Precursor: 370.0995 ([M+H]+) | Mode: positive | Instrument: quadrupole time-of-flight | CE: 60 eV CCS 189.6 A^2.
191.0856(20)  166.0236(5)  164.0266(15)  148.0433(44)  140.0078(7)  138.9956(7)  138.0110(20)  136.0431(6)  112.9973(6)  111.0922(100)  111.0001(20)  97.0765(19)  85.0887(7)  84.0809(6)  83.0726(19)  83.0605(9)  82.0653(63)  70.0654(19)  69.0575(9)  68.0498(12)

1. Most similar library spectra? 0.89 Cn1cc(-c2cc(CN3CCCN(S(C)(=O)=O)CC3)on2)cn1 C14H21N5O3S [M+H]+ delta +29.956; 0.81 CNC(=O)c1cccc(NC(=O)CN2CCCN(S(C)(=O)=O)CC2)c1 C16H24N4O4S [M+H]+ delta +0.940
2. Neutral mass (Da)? 369.0914
3. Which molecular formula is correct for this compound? C16H20ClN3O3S
4. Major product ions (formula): 164.0266 C9H7ClN+, 148.0433 C5H10NO2S+, 111.0922 C6H11N2+, 111.0001 C6H4Cl+, 97.0765 C5H9N2+, 83.0726 C5H9N+, 82.0653 C5H8N+, 70.0654 C4H8N+
5. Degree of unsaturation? 8
6. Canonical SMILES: CS(=O)(=O)N1CCCN(Cc2cc(-c3ccc(Cl)cc3)no2)CC1
